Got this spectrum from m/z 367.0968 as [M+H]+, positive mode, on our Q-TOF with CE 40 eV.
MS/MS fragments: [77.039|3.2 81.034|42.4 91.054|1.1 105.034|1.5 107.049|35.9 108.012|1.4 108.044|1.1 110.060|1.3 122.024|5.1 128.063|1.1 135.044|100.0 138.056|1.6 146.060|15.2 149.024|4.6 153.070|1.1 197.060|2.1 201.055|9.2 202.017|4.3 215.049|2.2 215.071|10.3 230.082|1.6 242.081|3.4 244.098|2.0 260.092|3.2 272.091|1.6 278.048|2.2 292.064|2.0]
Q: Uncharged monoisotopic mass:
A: 366.0886
Q: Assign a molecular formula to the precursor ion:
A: C16H19N2O6S+
Q: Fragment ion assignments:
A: 260.092 C14H14NO4+, 242.081 C14H12NO3+, 202.017 C7H8NO4S+, 146.060 C9H8NO+, 135.044 C8H7O2+, 122.024 C6H4NO2+, 107.049 C7H7O+, 81.034 C5H5O+
Q: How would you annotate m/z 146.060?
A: C9H8NO+
Q: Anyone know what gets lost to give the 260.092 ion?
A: C2H5NO2S
Q: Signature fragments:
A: 77.039 = phenyl
Q: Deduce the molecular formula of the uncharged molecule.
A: C16H18N2O6S
Q: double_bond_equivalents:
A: 9
Q: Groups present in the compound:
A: carboxylic acid, amide, sulfonamide, benzene ring, furan
Q: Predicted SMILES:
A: CN(Cc1ccc(C(=O)O)cc1)C(=O)c1ccc(CNS(C)(=O)=O)o1
